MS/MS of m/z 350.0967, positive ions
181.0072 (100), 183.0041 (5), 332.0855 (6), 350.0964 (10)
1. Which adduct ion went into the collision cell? [M+H]+
2. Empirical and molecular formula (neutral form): C19H15N3O2S
3. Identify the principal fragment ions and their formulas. 332.0855 C19H14N3OS+, 181.0072 C7H5N2O2S+
4. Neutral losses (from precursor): H2O (water) to 332.0855
5. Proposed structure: O=C(Nc1ccccc1-c1ccccc1)c1cnc2n(c1=O)CCS2
6. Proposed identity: N-{[1,1'-biphenyl]-2-yl}-5-oxo-2H,3H,5H-[1,3]thiazolo[3,2-a]pyrimidine-6-carboxamide
7. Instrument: Bruker timsTOF Pro 2
8. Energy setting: 20 eV
9. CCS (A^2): 179.0
